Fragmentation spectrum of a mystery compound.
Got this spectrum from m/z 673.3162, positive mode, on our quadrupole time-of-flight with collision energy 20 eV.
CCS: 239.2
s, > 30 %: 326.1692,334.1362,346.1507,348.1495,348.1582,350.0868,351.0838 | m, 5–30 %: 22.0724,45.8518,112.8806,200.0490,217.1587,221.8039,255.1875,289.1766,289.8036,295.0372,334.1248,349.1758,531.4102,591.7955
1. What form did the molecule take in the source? [2M+Na]+
2. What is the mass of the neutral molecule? 325.1638
3. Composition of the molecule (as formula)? C15H23N3O5
4. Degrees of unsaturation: 6
5. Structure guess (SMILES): CCCc1noc(CCCC(=O)N2CCOC(CC(=O)O)C2)n1
